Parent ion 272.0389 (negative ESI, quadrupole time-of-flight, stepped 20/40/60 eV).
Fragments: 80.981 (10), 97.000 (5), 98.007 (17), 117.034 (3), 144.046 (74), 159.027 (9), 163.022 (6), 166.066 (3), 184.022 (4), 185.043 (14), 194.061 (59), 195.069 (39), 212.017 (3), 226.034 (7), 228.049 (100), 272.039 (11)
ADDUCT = [M-H]-
FORMULA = C14H11NO3S
GROUPS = carboxylic acid; amide; benzene ring; thiophene
SMILES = O=C(O)c1csc(NC(=O)C2Cc3ccccc32)c1
